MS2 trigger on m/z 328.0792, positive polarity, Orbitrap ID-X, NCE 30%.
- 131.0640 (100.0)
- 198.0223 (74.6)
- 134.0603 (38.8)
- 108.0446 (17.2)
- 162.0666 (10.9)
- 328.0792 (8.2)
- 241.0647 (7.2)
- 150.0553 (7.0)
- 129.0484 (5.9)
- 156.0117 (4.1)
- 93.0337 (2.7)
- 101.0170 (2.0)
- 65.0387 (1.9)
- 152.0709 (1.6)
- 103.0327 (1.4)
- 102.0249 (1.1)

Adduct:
[M+H]+
Calculate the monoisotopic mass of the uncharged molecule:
327.0711
What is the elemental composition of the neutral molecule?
C13H17N3O3S2
Which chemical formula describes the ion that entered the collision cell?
C13H18N3O3S2+
Fragment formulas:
241.0647 C10H13N2O3S+; 198.0223 C8H8NO3S+; 134.0603 C8H8NO+; 131.0640 C5H11N2S+; 129.0484 C5H9N2S+
Give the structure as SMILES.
CCSC1=NCCN1S(=O)(=O)c1ccc(NC(C)=O)cc1
